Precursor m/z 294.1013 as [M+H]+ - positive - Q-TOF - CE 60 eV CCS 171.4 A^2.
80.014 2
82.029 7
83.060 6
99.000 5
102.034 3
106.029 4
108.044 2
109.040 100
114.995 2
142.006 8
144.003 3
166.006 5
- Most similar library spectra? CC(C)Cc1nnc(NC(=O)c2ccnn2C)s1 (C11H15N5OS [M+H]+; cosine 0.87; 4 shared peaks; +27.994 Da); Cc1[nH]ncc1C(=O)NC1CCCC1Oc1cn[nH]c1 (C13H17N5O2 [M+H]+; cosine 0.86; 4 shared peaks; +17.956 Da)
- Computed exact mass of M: 293.0931
- State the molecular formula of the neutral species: C14H16ClN3O2
- Structure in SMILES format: Cc1c(C(=O)Nc2ccc(O)c(Cl)c2)cnn1C(C)C
